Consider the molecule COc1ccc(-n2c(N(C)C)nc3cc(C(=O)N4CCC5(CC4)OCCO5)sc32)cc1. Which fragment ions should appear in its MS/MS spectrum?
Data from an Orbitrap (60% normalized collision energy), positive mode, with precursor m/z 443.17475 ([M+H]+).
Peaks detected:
87.04346 11
99.04353 30
121.06419 19
142.04936 16
204.04739 22
244.05386 12 C12H10N3OS+
258.06918 11 C13H12N3OS+
259.07727 100
272.08499 13 C14H14N3OS+
286.06457 38 C14H12N3O2S+
287.07230 13
443.17480 18 C22H27N4O4S+
